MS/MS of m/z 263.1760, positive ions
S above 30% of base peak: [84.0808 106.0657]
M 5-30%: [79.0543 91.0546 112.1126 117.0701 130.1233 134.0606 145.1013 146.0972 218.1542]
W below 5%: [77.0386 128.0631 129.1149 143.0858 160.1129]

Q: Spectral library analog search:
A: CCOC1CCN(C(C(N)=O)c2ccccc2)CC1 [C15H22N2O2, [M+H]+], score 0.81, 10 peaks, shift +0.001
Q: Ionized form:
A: [M+H]+
Q: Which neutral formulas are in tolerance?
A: C8H22N8S (-0.3 ppm), C15H22N2O2 (+2.3 ppm), C14H27ClO2 (-4.7 ppm), C8H19FN8O (+8.2 ppm); 7 CHNOPSFCl formulas within 10 ppm
Q: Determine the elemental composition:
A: C15H22N2O2
Q: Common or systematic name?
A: 2-phenyl-2-(2,2,6-trimethylmorpholin-4-yl)acetamide
Q: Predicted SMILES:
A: CC1CN(C(C(N)=O)c2ccccc2)CC(C)(C)O1
Q: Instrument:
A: Bruker timsTOF Pro 2
Q: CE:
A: 40 eV
Q: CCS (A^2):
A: 161.2
